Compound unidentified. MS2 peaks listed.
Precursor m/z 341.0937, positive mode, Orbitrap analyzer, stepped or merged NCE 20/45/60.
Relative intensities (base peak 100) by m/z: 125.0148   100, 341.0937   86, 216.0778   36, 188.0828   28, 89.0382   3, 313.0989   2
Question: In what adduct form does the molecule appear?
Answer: [M+H]+
Question: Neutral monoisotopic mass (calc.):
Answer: 340.0866
Question: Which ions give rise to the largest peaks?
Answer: 216.0778 C13H12O3+, 188.0828 C12H12O2+, 125.0148 C7H6Cl+, 89.0382 C7H5+
Question: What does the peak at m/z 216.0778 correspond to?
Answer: C13H12O3+
Question: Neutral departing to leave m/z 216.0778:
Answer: C7H6Cl
Question: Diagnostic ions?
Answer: 125.0148 = chlorobenzyl
Question: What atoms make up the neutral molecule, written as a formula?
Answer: C20H17ClO3
Question: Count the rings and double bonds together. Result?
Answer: 12
Question: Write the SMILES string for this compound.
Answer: O=c1oc2cc(OCc3ccccc3Cl)ccc2c2c1CCCC2
